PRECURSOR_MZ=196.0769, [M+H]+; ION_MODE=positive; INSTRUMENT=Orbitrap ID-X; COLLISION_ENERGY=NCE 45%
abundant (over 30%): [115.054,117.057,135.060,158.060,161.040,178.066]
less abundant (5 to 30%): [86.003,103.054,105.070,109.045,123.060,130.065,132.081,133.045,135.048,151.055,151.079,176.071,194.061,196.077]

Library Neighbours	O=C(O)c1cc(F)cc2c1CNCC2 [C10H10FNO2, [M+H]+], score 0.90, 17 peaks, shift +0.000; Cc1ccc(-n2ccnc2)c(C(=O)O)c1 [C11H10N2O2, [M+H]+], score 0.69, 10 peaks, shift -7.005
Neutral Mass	195.0696
Formula	C10H10FNO2
Smiles	O=C(O)c1ccc(F)c2c1CNCC2
